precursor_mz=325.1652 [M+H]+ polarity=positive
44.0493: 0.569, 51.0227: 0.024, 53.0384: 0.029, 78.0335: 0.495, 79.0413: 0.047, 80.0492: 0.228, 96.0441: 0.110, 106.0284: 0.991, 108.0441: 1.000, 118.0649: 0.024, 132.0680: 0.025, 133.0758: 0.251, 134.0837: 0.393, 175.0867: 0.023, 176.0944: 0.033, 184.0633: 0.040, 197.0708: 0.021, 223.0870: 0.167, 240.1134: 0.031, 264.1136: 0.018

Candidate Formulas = C10H24N6O4S (-0.2 ppm), C15H24ClF3N2 (-0.3 ppm), C17H24O6 (+2.0 ppm), C18H20N4O2 (-2.2 ppm); 17 CHNOPSFCl formulas within 5 ppm
Formula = C18H20N4O2
Fragments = 108.0441 C6H6NO+, 106.0284 C6H4NO+, 44.0493 C2H6N+
Smiles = CC(N)CC(=O)Nc1ccc2c(c1)CCN2C(=O)c1cccnc1
Instrument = Orbitrap ID-X
Collision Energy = 60% (normalized)
